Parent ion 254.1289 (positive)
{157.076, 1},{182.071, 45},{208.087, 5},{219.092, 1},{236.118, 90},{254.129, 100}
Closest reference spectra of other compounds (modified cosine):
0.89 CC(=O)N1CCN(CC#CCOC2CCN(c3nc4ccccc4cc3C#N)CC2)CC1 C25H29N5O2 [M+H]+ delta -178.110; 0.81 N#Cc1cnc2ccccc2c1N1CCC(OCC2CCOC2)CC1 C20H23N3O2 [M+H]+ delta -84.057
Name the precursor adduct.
[M+H]+
Candidate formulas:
C15H15N3O (+0.4 ppm), C7H17ClFN7 (-0.7 ppm), C7H19N5O3S (+3.0 ppm), C12H16FN3O2 (-4.1 ppm)
What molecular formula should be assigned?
C15H15N3O
rdbe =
10
Can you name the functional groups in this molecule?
alcohol, nitrile, benzene ring, pyridine, piperidine
Top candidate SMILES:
N#Cc1cc2ccccc2nc1N1CCC(O)CC1
MS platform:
Orbitrap ID-X
Which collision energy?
NCE 20
